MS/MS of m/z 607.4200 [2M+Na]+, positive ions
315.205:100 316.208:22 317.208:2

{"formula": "C17H28N2O2", "fragments": "315.205 C17H28N2NaO2+", "instrument": "Bruker timsTOF Pro 2", "collision_energy": "40 eV", "ccs": "271.9"}
